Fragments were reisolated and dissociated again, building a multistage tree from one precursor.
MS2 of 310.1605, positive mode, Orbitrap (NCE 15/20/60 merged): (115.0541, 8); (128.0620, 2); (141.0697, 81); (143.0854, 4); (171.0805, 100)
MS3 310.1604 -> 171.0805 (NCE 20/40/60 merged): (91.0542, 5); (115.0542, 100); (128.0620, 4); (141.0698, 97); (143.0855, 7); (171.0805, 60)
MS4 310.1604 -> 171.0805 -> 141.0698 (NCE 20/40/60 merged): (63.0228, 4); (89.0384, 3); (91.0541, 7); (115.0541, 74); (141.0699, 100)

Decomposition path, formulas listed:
C20H21FNO+ -(C8H10FN)-> C12H11O+ -(CH2O)-> C11H9+
Q: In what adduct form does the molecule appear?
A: [M+H]+
Q: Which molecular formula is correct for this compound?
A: C20H20FNO
Q: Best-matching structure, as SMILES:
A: COc1ccc2ccccc2c1CNCCc1ccccc1F
